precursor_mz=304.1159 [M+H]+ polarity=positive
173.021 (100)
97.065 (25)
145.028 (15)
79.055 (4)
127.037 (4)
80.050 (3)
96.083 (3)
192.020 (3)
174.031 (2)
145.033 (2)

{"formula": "C14H16F3NO3", "precursor_ion": "C14H17F3NO3+", "groups": "amide; alcohol; benzene ring; trifluoromethyl", "smiles": "C(NC(=O)c1ccc(C(F)(F)F)cc1)C1(O)CCOCC1", "instrument": "Bruker timsTOF Pro 2", "collision_energy": "40 eV", "ccs": "168.6"}
